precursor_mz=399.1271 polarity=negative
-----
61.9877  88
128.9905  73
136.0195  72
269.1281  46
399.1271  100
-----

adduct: [M-H]-
formula: C22H22ClFN2O2
fragments: 269.1281 C16H17N2O2-, 128.9905 C6H3ClF-
rdbe: 12
groups: amide, benzene ring, aryl fluoride, aryl chloride
name: 2-CHLORO-N-[(1-CYCLOBUTANECARBONYL-1,2,3,4-TETRAHYDROQUINOLIN-6-YL)METHYL]-5-FLUOROBENZAMIDE
smiles: O=C(NCc1ccc2c(c1)CCCN2C(=O)C1CCC1)c1cc(F)ccc1Cl
instrument: Orbitrap ID-X
collision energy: stepped or merged NCE 20/30/60
